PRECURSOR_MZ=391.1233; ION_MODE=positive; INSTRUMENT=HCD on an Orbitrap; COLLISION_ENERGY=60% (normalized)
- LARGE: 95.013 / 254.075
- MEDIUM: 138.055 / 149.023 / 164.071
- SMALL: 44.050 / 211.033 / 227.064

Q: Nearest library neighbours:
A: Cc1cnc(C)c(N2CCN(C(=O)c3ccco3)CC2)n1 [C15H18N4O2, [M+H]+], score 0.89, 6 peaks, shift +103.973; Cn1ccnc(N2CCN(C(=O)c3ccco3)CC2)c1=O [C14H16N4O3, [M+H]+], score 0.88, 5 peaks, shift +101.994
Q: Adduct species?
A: [M+H]+
Q: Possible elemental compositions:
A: C18H16F6N2O (-1.7 ppm), C21H18N4O2S (+2.5 ppm), C11H16F2N10O2S (+3.5 ppm), C13H28ClN2O5PS (+3.9 ppm), C13H23ClN8S2 (-3.9 ppm); 74 CHNOPSFCl formulas within 5 ppm
Q: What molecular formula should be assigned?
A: C21H18N4O2S
Q: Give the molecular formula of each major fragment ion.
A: 254.075 C14H12N3S+; 211.033 C12H7N2S+; 164.071 C9H10NO2+; 138.055 C7H8NO2+; 95.013 C5H3O2+; 44.050 C2H6N+
Q: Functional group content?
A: amide; benzene ring; piperazine; furan; thiophene; pyrimidine
Q: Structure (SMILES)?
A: O=C(c1ccco1)N1CCN(c2ncnc3scc(-c4ccccc4)c23)CC1
